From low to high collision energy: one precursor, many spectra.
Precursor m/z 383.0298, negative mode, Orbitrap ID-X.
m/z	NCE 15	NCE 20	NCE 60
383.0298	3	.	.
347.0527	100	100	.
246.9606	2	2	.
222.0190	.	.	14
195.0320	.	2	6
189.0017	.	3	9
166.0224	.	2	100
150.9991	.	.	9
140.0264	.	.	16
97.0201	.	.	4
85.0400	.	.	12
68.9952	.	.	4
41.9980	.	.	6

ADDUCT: [M+Cl]-
FORMULA: C13H12ClF3N4O2
SMILES: Cc1ccc(NC(=O)Cn2nc(C(F)(F)F)n(C)c2=O)cc1Cl
